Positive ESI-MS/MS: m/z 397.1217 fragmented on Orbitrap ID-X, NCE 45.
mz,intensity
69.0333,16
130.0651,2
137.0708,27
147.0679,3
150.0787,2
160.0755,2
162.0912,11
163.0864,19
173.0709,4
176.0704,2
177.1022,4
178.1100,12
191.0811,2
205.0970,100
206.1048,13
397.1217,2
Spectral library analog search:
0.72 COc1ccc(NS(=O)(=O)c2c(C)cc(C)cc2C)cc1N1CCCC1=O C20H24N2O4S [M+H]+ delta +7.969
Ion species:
[M+H]+
Which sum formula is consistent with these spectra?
C21H20N2O4S
Determine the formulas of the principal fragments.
206.1048 C11H14N2O2+, 205.0970 C11H13N2O2+, 178.1100 C10H14N2O+, 173.0709 C10H9N2O+, 163.0864 C9H11N2O+, 162.0912 C10H12NO+, 137.0708 C7H9N2O+, 69.0333 C4H5O+
Key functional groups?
lactam; methoxy; aniline nitrogen; sulfonamide; benzene ring
Predicted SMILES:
COc1cc(NS(=O)(=O)c2ccc3ccccc3c2)ccc1N1CCCC1=O
